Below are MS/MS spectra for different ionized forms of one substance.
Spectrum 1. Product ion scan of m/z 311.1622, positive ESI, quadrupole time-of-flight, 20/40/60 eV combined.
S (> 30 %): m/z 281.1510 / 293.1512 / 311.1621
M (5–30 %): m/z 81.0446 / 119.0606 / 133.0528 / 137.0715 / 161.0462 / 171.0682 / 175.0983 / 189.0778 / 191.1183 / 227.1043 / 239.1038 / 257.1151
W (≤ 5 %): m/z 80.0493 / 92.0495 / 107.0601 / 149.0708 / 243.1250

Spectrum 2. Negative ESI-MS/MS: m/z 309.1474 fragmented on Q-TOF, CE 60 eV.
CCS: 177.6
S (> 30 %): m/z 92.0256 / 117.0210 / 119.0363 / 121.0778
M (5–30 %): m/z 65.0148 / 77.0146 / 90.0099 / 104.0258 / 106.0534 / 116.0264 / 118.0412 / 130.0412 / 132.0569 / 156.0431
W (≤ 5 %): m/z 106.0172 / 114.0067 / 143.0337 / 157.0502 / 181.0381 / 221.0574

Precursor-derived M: 310.1549 from 311.1622 as [M+H]+; 310.1547 from 309.1474 as [M-H]-.
Question: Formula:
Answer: C16H18N6O
Question: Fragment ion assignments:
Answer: from the [M+H]+ precursor, 293.1512 C16H17N6+, 281.1510 C15H17N6+, 257.1151 C12H13N6O+, 239.1038 C12H11N6+, 189.0778 C9H9N4O+
Question: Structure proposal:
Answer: N#Cc1cnc(NC2CCOC2c2cnn(CC3CC3)c2)cn1
